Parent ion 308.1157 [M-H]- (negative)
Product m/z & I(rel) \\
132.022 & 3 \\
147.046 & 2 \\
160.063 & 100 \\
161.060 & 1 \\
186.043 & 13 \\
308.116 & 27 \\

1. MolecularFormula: C16H15N5O2
2. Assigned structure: COc1ccc(CC(=O)Nc2nnc(-c3ccccn3)[nH]2)cc1
3. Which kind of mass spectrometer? Bruker timsTOF Pro 2
4. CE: stepped 20/40/60 eV
5. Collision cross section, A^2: 177.2
